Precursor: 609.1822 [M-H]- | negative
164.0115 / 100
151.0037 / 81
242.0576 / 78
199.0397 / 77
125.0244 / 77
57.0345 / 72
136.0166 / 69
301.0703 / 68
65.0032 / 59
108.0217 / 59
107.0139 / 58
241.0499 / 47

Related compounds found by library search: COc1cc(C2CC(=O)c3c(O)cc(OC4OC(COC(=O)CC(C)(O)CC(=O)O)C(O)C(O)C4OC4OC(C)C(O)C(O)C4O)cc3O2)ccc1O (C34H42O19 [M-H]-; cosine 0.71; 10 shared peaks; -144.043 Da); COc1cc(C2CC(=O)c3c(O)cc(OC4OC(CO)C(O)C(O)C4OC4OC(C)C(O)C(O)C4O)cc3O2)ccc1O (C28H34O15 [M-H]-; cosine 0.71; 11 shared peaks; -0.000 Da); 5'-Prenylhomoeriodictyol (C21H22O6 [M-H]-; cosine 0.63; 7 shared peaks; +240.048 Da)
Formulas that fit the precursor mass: C28H34O15 (-0.5 ppm), C22H35N4O14P (+1.2 ppm), C34H37ClFO3PS (+3.5 ppm), C32H33F2N2O4PS (+4.6 ppm); 444 CHNOPSFCl formulas within 5 ppm
Top-ranked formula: C28H34O15
Fragment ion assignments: 301.0703 C16H13O6-, 242.0576 C14H10O4-, 164.0115 C8H4O4-, 151.0037 C7H3O4-, 136.0166 C7H4O3-, 125.0244 C6H5O3-, 65.0032 C4HO-, 57.0345 C3H5O-
Calculate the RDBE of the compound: 12
Assigned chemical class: Flavonoid glycosides
Give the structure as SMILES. COc1ccc(C2CC(=O)c3c(O)cc(OC4OC(COC5OC(C)C(O)C(O)C5O)C(O)C(O)C4O)cc3O2)cc1O
Putative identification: hesperidin
Family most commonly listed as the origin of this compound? Rutaceae
MS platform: Orbitrap ID-X, MSn scans merged into one pseudo-MS2
Collision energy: merged NCE 20/40/45/60
